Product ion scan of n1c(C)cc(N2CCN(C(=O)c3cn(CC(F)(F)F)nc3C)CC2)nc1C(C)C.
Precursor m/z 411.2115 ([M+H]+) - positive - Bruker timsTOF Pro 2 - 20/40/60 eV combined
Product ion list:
peak_mz:178.134, relInt:5, ion:C10H16N3+
peak_mz:191.044, relInt:65, ion:C7H6F3N2O+
peak_mz:221.177, relInt:5, ion:C12H21N4+
peak_mz:260.101, relInt:24, ion:C11H13F3N3O+
peak_mz:411.212, relInt:100, ion:C19H26F3N6O+
